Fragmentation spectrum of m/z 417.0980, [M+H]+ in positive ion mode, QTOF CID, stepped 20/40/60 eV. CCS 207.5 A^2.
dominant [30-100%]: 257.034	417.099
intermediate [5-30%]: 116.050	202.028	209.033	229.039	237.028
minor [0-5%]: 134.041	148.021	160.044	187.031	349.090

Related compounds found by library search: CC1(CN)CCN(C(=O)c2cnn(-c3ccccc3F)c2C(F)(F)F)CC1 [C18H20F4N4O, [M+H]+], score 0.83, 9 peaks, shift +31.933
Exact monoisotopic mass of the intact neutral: 416.0896
Formulas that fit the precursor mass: C17H21F5O2S2 (+1.0 ppm), C20H12F4N4O2 (+2.6 ppm), C21H8N10O (+5.9 ppm), C13H17F5N6S2 (+7.4 ppm); 260 CHNOPSFCl formulas within 10 ppm
Formula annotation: C20H12F4N4O2
Which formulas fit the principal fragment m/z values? 229.039 C10H5F4N2+; 209.033 C10H4F3N2+; 116.050 C8H6N+
What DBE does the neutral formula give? 15
Functional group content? amide, benzene ring, pyrazole, trifluoromethyl, aryl fluoride
Resolved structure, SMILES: O=C(Nc1ccc(-c2cnco2)cc1)c1cnn(-c2ccc(F)cc2)c1C(F)(F)F
